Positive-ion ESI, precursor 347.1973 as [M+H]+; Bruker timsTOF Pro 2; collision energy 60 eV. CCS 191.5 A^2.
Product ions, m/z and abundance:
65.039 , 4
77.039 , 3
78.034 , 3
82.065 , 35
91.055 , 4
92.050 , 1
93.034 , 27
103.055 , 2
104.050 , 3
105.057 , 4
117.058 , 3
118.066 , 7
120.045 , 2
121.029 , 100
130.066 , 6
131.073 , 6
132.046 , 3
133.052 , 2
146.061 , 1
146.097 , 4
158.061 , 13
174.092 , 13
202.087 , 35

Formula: C19H26N2O4
Smiles: O=C(NC(CC(C)C)C(=O)OC)c1ccc(N2CCCCC2=O)cc1
